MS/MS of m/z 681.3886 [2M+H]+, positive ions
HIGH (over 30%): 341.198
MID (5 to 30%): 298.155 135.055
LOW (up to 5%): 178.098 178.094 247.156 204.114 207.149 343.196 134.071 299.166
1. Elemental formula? C19H24N4O2
2. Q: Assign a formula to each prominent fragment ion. 341.198 C19H25N4O2+, 298.155 C17H20N3O2+, 178.098 C9H12N3O+, 135.055 C7H7N2O+
3. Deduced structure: O=C(c1cc(C2CC2)[nH]n1)N1CCN(CCOc2ccccc2)CC1
4. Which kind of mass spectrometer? Bruker timsTOF Pro 2
5. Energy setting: 20/40/60 eV combined
6. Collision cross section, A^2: 270.4
